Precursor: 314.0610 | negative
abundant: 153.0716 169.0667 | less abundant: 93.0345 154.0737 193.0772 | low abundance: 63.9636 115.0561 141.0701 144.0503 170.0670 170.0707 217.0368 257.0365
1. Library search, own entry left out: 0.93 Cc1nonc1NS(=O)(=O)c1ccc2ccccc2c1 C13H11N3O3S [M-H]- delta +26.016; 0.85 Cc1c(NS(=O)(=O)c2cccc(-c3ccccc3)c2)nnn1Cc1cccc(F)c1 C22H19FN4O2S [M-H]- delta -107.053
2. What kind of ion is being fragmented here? [M-H]-
3. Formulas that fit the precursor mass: C15H13N3O3S (+1.6 ppm), C8H13F3N5O3P (-8.0 ppm), C9H18ClN3O5S (+8.6 ppm), C8H18N3O6PS (+9.2 ppm), C13H12F3N3OS (+9.4 ppm); 62 CHNOPSFCl formulas within 10 ppm
4. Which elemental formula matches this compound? C15H13N3O3S
5. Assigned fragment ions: 153.0716 C12H9-, 63.9636 O2S-
6. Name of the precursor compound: N-(5-methyl-1,2,4-oxadiazol-3-yl)-[1,1'-biphenyl]-4-sulfonamide
7. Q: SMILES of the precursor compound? Cc1nc(NS(=O)(=O)c2ccc(-c3ccccc3)cc2)no1
8. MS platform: Bruker timsTOF Pro 2
9. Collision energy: 60 eV
10. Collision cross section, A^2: 178.0
